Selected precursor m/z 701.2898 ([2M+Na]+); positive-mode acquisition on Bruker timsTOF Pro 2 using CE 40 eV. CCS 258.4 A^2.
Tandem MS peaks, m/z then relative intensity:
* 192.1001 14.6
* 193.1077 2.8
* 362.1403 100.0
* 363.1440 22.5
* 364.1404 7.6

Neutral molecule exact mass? 339.1504
Molecular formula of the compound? C17H25NO4S
Which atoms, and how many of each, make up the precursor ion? C34H50N2NaO8S2+
Peak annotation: 362.1403 C17H25NNaO4S+; 192.1001 C9H15NNaO2+
Structure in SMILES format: Cc1ccc(C)c(S(=O)(=O)C2(C(=O)NCCCO)CCCC2)c1
